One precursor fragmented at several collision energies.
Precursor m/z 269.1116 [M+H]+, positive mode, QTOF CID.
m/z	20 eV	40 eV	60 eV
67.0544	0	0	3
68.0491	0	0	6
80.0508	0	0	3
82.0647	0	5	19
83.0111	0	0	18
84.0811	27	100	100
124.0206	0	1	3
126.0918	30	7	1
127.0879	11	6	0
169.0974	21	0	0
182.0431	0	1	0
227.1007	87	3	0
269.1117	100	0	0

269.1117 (C10H16F3N2O3+) is most intense at low collision energy but is overtaken by 84.0811 (C5H10N+) at high collision energy.
fragments: 227.1007 C8H14F3N2O2+; 169.0974 C8H13N2O2+; 127.0879 C6H11N2O+; 126.0918 C7H12NO+; 84.0811 C5H10N+; 83.0111 C2H2F3+; 82.0647 C5H8N+
formula: C10H15F3N2O3
smiles: CC(=O)N1CCC(NC(=O)OCC(F)(F)F)CC1
